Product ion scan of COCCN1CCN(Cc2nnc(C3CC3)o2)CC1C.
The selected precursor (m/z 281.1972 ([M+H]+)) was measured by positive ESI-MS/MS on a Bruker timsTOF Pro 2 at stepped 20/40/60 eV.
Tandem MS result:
171.1498, 1.00 = C9H19N2O+
111.0920, 0.32 = C6H11N2+
112.0997, 0.25 = C6H12N2+
281.1976, 0.24 = C14H25N4O2+
156.1262, 0.24 = C8H16N2O+
97.0767, 0.05 = C5H9N2+
128.1072, 0.04 = C7H14NO+
70.0657, 0.04 = C4H8N+
84.0813, 0.03 = C5H10N+
82.0657, 0.03 = C5H8N+
CCS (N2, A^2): 167.1
